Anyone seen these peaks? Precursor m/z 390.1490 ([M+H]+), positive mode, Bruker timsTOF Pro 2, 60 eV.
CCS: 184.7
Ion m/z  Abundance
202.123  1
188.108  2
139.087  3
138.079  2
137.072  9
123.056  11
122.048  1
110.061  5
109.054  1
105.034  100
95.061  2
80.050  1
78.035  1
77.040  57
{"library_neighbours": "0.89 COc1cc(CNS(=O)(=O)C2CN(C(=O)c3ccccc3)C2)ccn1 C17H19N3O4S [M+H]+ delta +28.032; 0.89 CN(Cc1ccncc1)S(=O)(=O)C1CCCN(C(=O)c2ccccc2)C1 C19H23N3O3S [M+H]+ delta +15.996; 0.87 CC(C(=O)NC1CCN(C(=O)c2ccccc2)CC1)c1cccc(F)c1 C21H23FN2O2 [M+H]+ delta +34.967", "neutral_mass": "389.1409", "formula": "C19H23N3O4S", "smiles": "COc1cc(CNS(=O)(=O)C2CCCN(C(=O)c3ccccc3)C2)ccn1", "name": "1-benzoyl-N-[(2-methoxypyridin-4-yl)methyl]piperidine-3-sulfonamide"}
